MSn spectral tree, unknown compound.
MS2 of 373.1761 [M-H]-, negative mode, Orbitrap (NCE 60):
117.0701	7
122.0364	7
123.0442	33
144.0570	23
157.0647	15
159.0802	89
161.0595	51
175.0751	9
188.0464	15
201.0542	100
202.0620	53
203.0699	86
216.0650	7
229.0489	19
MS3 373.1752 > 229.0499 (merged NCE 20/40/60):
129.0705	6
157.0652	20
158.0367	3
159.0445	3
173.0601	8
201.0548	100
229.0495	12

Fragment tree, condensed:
C20H25N2O5- -(C7H16N2O)-> C13H9O4-
formula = C20H26N2O5
smiles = Cc1c(CC(=O)NCCCN2CCOCC2)c(=O)oc2c(C)c(O)ccc12
